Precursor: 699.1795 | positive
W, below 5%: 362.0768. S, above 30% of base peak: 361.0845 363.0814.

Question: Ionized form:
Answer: [2M+Na]+
Question: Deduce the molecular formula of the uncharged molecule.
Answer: C15H16ClFN4O2
Question: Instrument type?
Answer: Bruker timsTOF Pro 2
Question: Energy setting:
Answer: stepped 20/40/60 eV
Question: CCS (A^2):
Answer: 238.7
